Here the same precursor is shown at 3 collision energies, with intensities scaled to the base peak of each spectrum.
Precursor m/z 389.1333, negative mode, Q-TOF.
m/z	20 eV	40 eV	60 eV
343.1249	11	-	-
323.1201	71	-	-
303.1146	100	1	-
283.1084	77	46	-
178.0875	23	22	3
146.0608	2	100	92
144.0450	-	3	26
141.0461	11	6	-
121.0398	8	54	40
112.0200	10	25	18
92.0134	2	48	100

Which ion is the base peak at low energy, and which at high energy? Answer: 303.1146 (C16H16FN2O3-) and 92.0134 (C5H2NO-), respectively.
{"adduct": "[M+HCOO]-", "formula": "C16H19F3N2O3", "smiles": "COc1ccccc1CCC(=O)N1CC(C(N)=O)C(C(F)(F)F)C1"}
